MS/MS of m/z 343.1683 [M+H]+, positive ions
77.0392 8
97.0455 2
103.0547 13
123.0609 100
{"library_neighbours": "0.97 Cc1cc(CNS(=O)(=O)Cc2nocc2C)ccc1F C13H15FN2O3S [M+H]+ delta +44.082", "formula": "C17H19FN6O", "fragments": "123.0609 C8H8F+, 103.0547 C8H7+", "smiles": "Cc1cc(F)ccc1CN(C)C(=O)CCn1cnc2c(N)ncnc21", "instrument": "Bruker timsTOF Pro 2", "collision_energy": "60 eV", "ccs": "172.0"}
